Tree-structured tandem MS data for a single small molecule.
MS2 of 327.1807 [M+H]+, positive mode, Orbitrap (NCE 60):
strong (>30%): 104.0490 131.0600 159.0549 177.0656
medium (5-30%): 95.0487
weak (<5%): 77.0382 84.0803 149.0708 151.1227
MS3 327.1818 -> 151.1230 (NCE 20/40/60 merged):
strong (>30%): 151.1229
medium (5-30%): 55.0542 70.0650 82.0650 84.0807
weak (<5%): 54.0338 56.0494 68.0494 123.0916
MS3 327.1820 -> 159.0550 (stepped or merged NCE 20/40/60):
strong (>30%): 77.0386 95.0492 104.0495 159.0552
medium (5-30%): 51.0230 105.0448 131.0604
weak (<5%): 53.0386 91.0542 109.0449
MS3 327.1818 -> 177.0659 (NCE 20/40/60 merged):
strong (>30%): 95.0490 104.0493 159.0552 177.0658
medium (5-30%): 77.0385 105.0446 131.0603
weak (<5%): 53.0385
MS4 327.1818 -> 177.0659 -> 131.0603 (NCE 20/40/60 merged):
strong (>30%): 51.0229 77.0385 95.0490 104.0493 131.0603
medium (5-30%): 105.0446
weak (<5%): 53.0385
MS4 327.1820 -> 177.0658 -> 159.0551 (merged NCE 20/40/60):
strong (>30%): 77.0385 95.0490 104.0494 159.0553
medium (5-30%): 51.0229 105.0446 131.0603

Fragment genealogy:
C18H23N4O2+ -(C9H8N2O2)-> C9H15N2+
C18H23N4O2+ -(C9H16N2O)-> C9H7N2O+
1. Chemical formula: C18H22N4O2
2. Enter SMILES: Cc1cc(C(=O)N2CCCC(C(=O)NC3CC3)C2)c2[nH]ncc2c1
